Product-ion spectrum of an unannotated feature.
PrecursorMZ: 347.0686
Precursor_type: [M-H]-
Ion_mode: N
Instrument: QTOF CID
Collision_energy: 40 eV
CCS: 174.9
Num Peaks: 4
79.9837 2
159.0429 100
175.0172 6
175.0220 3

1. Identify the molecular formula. C14H15F3N2O3S
2. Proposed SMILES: Cc1noc(C)c1S(=O)(=O)NCCc1ccc(C(F)(F)F)cc1
